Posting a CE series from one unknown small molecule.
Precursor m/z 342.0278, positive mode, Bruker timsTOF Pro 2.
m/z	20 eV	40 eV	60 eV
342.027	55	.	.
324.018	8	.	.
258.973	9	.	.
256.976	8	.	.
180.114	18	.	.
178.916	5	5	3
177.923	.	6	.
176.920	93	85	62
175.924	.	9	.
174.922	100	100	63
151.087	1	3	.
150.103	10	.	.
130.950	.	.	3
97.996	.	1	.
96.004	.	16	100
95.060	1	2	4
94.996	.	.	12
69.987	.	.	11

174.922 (C5H4BrS+) rules the low-energy spectrum, and 96.004 (C5H4S+) rules the high-energy one.
What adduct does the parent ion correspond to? [M+H]+. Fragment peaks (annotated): 180.114 C9H14N3O+, 174.922 C5H4BrS+, 96.004 C5H4S+, 94.996 C5H3S+. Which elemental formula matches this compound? C13H16BrN3OS. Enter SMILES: c1cc(CNC2CCOC2c2nccn2C)sc1Br.
